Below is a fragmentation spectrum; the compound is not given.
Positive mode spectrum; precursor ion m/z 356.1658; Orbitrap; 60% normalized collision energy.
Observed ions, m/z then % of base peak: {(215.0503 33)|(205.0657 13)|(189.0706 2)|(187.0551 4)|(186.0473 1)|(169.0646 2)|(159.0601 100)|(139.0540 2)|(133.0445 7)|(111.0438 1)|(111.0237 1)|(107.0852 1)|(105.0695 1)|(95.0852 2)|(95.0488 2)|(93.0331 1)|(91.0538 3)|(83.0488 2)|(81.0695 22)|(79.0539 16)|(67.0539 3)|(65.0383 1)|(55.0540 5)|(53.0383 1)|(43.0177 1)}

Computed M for [M+H]+: 356.1658 - 1.0073 = 355.1585
Of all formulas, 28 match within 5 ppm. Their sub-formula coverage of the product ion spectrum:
C21H22FNO3 +0.4 ppm, 100%
C14H22FN7OS -1.5 ppm, 100%
C11H20F3N7O3 +1.6 ppm, 96%
C16H23ClFN5O +2.8 ppm, 97%
C14H19F2N7O2 +4.8 ppm, 85%
Tie-break: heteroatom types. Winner C21H22FNO3 (+0.4 ppm, RDBE 11); runner-up C14H22FN7OS needs more element kinds.
Explaining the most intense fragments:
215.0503 C13H8FO2+, loss of C8H15NO
187.0551 C12H8FO+, loss of C9H15NO2
159.0601 C11H8F+, loss of C10H15NO3
81.0695 C6H9+, loss of C15H14FNO3
79.0539 C6H7+, loss of C15H16FNO3
67.0539 C5H7+, loss of C16H16FNO3
55.0540 C4H7+, loss of C17H16FNO3
Fragment-to-structure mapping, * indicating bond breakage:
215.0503 *C(=O)c1cccc(Oc2ccc(F)cc2)c1
187.0551 *c1cccc(Oc2ccc(F)cc2)c1
Formula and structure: C21H22FNO3; O=C(NC1CCC12CCOCC2)c1cccc(Oc2ccc(F)cc2)c1
